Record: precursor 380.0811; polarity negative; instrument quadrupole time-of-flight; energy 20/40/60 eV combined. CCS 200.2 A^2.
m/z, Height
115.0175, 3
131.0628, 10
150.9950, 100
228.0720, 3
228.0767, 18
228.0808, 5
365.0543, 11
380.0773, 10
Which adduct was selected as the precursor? [M-H]-
Candidate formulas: C20H16ClN3O3 (+0.9 ppm), C19H21Cl2NO3 (-3.9 ppm), C19H13F2N5S (+6.3 ppm), C10H20FNO13 (-9.2 ppm); 150 CHNOPSFCl formulas within 10 ppm
State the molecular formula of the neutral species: C20H16ClN3O3
Formula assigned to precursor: C20H15ClN3O3-
Best-matching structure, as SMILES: Cc1c(NC(=O)c2cc3cc(Cl)ccc3o2)c(=O)n(-c2ccccc2)n1C
Compound: 5-chloro-N-(1,5-dimethyl-3-oxo-2-phenyl-2,3-dihydro-1H-pyrazol-4-yl)-1-benzofuran-2-carboxamide
